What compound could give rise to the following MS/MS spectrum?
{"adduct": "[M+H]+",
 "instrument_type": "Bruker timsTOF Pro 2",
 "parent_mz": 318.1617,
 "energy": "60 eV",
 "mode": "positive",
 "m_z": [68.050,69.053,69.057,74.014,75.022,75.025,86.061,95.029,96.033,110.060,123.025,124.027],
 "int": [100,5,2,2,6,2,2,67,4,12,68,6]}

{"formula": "C17H20FN3O2", "groups": "amide; tertiary amine; benzene ring; piperazine; aryl fluoride", "smiles": "O=C(c1cccc(F)c1)N1CCN(Cc2c(C)noc2C)CC1"}
